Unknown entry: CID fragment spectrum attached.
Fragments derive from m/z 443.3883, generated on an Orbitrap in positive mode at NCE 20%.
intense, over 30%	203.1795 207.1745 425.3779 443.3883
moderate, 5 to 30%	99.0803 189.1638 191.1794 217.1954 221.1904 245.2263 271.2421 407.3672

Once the [M+H-H2O]+ adduct is accounted for, M = 443.3883 + 17.0033 = 460.3916 Da.
Within 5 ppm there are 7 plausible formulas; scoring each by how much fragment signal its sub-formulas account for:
C30H52O3 -0.1 ppm, 91%
C23H52N6OS -1.6 ppm, 3%
C24H53N4O2P +2.1 ppm, 58%
C27H53FO4 -2.6 ppm, 4%
C23H49FN6O2 +3.2 ppm, 28%
Fragment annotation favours C30H52O3, with a -0.1 ppm error and RDBE of 5.
Fragment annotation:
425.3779 C30H49O+, loss of water (H2O)
407.3672 C30H47+, loss of two waters (H4O2)
217.1954 C16H25+, loss of C14H26O2
207.1745 C14H23O+, loss of C16H28O
203.1795 C15H23+, loss of C15H28O2
What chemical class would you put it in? Triterpenoids
Name: Protopanaxadiol; Formula: C30H52O3; SMILES: CC(C)=CCCC(C)(O)C1CCC2(C)C1C(O)CC1C3(C)CCC(O)C(C)(C)C3CCC12C
